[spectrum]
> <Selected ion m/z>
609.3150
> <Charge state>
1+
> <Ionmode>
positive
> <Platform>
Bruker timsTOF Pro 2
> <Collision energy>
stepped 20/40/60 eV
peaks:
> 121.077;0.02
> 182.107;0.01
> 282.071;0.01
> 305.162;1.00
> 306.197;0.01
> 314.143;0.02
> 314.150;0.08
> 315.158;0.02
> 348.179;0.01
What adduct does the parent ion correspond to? [2M+H]+. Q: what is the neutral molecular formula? C15H20N4O3. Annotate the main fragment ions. 305.162 C15H21N4O3+. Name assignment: 7-[2-ethyl-3-(hydroxymethyl)pyrrolidine-1-carbonyl]-1-methyl-1H,4H,5H-imidazo[4,5-b]pyridin-5-one. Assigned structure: O=C(c1cc(=O)[nH]c2ncn(C)c12)N1CCC(CO)C1CC.
